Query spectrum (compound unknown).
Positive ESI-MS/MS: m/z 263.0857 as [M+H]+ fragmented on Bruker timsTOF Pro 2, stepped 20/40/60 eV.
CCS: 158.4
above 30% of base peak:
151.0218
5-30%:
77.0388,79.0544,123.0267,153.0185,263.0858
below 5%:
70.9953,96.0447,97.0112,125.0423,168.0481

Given [M+H]+, one obtains M = 263.0857 - 1.0073 = 262.0784 Da.
Candidates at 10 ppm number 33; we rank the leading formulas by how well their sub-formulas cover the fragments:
C10H15FN2O3S -1.2 ppm, 96%
C13H14N2O2S +3.1 ppm, 96%
C11H19O3PS -3.2 ppm, 91%
Tie-break: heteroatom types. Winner C13H14N2O2S (+3.1 ppm, RDBE 8); runner-up C10H15FN2O3S needs more element kinds.
Subformula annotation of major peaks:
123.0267 C7H7S+, loss of C6H8N2O2
97.0112 C5H5S+, loss of C8H10N2O2
Suggested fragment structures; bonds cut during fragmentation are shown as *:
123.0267 *c1cc2c(s1)CCC2
Confirmed: c1c(-c2nc(C3CCOC3)no2)sc2c1CCC2 (C13H14N2O2S).
Stereoisomers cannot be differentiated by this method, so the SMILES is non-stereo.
